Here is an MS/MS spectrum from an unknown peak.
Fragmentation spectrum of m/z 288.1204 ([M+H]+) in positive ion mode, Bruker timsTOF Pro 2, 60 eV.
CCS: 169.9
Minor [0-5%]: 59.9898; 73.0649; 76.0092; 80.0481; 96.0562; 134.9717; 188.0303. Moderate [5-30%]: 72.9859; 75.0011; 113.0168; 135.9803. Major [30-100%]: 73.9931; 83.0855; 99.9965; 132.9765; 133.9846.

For [M+H]+ the neutral molecule weighs 288.1204 - 1.0073 = 287.1131.
Mass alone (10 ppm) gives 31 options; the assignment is C12H21N3OS2, error +1.8 ppm, RDBE 4.
Sub-formulas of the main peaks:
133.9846 C2H4N3S2+, loss of C10H18O
99.9965 C2H2N3S+, loss of C10H20OS
83.0855 C6H11+, loss of C6H11N3OS2
Fragments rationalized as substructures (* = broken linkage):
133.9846 *Nc1nnc(S*)s1
99.9965 *Nc1nnc(*)s1
83.0855 *C1CCCCC1
The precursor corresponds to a C12H21N3OS2 species with structure CC(C)(O)CSc1nnc(NC2CCCCC2)s1.
